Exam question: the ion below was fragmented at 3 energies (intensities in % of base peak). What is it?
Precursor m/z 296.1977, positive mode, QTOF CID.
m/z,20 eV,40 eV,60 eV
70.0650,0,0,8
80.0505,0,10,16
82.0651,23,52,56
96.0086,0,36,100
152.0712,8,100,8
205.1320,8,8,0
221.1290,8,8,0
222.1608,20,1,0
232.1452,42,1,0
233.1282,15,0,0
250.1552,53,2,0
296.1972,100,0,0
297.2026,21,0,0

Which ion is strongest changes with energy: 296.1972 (C15H26N3O3+) at the low end, 96.0086 (C4H2NO2+) at the high end.
adduct	[M+H]+
fragments	250.1552 C13H20N3O2+; 233.1282 C13H17N2O2+; 232.1452 C13H18N3O+; 222.1608 C12H20N3O+; 152.0712 C8H10NO2+; 96.0086 C4H2NO2+; 82.0651 C5H8N+; 80.0505 C5H6N+
formula	C15H25N3O3
smiles	C(C)(C)(C)c1nc(C(=O)N2CC(CN)C(OCC)C2)co1
name	rac-1-[(3R,4S)-1-(2-tert-butyl-1,3-oxazole-4-carbonyl)-4-ethoxypyrrolidin-3-yl]methanamine
